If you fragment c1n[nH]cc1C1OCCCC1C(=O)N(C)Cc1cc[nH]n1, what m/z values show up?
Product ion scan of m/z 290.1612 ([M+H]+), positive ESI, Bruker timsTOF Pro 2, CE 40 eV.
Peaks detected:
80.0502 7 C5H6N+
81.0452 100 C4H5N2+
105.0451 3 C6H5N2+
106.0651 2 C7H8N+
107.0608 19 C6H7N2+
110.0722 2 C5H8N3+
111.0444 4 C6H7O2+
112.0873 7 C5H10N3+
133.0405 2 C7H5N2O+
133.0763 8 C8H9N2+
135.0917 5 C8H11N2+
151.0506 8 C7H7N2O2+
153.1025 4 C8H13N2O+
